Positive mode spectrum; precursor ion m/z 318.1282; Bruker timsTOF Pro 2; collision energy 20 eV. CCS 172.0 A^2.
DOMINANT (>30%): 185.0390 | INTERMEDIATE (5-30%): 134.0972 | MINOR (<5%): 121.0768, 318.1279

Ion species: [M+H]+
Neutral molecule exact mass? 317.1198
Candidate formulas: C16H19N3O2S (+3.5 ppm), C9H20FN3O8 (-7.9 ppm), C21H19NS (-9.1 ppm); 49 CHNOPSFCl formulas within 10 ppm
Molecular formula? C16H19N3O2S
Product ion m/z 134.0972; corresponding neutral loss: C7H8N2O2S
In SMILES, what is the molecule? c1cccc(CCNS(=O)(=O)N2CCc3ccccc3C2)n1
What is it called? N-[2-(pyridin-2-yl)ethyl]-1,2,3,4-tetrahydroisoquinoline-2-sulfonamide
